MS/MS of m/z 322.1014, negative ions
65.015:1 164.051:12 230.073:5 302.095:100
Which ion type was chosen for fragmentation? [M-H]-
Q: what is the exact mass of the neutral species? 323.1081
Identify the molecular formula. C15H15F2N3O3
Detected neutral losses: FH (hydrogen fluoride) to 302.095
Rings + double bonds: 9
Assigned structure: CCOC(=O)c1cc(NC(=O)C(C)c2c(F)cccc2F)[nH]n1
Instrument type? Bruker timsTOF Pro 2
Energy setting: 20 eV
CCS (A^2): 186.7
